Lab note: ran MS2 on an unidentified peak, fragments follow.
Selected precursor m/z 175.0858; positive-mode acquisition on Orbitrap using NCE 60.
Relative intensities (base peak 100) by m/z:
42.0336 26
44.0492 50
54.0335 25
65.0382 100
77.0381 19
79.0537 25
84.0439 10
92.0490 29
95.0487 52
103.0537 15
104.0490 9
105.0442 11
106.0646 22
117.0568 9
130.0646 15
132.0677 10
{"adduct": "[M+H]+", "formula": "C10H10N2O", "smiles": "CC1=NN(c2ccccc2)C(=O)C1", "name": "edaravone", "reported_from": "Homo sapiens"}
